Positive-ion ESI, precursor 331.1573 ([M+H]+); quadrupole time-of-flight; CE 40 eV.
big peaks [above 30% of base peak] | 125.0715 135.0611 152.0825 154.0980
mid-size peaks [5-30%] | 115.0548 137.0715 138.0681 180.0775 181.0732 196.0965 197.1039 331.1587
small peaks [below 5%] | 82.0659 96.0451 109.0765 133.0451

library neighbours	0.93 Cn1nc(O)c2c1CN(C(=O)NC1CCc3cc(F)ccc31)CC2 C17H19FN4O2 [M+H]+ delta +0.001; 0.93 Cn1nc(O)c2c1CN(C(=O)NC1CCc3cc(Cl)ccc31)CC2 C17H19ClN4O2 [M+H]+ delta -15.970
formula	C17H19FN4O2
rdbe	10
groups	urea; benzene ring; pyrazole; aryl fluoride
smiles	O=C(NC1CCc2c(F)cccc21)N1CCc2c(O)nn(C)c2C1
